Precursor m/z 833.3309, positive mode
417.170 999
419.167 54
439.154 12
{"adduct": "[2M+H]+", "formula": "C21H25ClN4O3", "precursor_ion": "C42H51Cl2N8O6+", "instrument": "Bruker timsTOF Pro 2", "collision_energy": "40 eV", "ccs": "278.5"}
